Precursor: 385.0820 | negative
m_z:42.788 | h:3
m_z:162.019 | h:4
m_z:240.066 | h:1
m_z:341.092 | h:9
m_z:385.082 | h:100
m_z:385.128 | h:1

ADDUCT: [M-H]-
CANDIDATE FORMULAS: C14H19Cl2F3N4O (+1.2 ppm), C12H12F2N8O5 (-1.5 ppm), C20H16F2N2O2S (-2.0 ppm), C22H14N2O5 (-2.6 ppm), C19H24Cl2O2S (+4.8 ppm); 93 CHNOPSFCl formulas within 5 ppm
FORMULA: C22H14N2O5
SMILES: O=C(O)c1cccc(NC(=O)c2ccc3c(c2)C(=O)N(c2ccccc2)C3=O)c1
INSTRUMENT: Orbitrap ID-X
COLLISION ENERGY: NCE 20
